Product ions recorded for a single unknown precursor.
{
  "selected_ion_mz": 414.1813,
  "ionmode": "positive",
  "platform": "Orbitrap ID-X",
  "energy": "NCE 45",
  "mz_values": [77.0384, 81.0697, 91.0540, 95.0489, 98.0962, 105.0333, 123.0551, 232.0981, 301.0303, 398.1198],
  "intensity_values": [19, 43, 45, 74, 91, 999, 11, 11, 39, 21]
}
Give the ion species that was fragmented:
[M+H]+
Neutral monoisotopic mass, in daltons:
413.1739
Report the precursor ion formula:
C25H24N3O3+
Major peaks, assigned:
105.0333 C7H5O+, 91.0540 C7H7+
Suggest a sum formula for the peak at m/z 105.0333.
C7H5O+
The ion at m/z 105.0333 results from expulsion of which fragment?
C18H19N3O2
Which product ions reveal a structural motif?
105.0333 = benzoyl, 91.0540 = benzyl/tropylium
Chemical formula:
C25H23N3O3
Sum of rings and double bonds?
16
What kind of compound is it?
Organoheterocyclic compounds > Benzimidazoles
What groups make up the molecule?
ester; amide; methoxy; benzene ring; imidazole
Which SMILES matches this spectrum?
COC(=O)c1ccc2c(c1)nc(NC(=O)c1ccccc1)n2CCCc1ccccc1
